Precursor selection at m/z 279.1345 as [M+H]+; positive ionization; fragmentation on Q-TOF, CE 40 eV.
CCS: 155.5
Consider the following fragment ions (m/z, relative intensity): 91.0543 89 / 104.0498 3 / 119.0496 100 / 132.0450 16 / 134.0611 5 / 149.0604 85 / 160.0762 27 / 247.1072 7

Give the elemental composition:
C14H18N2O4
In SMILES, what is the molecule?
COCc1ccccc1C(=O)N1CCOC(C(N)=O)C1
